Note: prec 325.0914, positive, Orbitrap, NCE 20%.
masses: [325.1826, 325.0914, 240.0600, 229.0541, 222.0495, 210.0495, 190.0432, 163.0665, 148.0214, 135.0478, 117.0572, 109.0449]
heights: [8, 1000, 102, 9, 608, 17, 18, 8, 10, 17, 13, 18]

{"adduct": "[M+H]+", "candidate_formulas": "C16H15ClF2N2O (+0.1 ppm), C13H18F2O5S (-0.5 ppm), C10H21N4O2PS2 (-0.7 ppm), C17H13FN4S (-1.1 ppm); 37 CHNOPSFCl formulas within 5 ppm", "formula": "C17H13FN4S", "smiles": "Fc1ccc(Cc2nc3n(n2)N=C(c2ccccc2)CS3)cc1"}
